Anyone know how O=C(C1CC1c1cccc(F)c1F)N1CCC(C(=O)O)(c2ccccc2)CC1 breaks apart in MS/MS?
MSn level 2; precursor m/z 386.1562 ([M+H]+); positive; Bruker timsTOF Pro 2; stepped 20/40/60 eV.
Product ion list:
386.1570 = 100
340.1521 = 73
181.0468 = 68
163.0363 = 58
206.1185 = 44
133.0458 = 42
153.0520 = 37
160.1130 = 28
